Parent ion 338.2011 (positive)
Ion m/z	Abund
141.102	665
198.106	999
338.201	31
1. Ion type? [M+H]+
2. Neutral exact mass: 337.1936
3. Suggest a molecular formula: C16H27N5OS
4. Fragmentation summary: 198.106 C9H16N3S+; 141.102 C7H13N2O+
5. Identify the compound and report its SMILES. O=C(NC1CCN(C)CC1)N1CCN(Cc2csc(C)n2)CC1
6. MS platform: Orbitrap ID-X
7. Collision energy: NCE 20
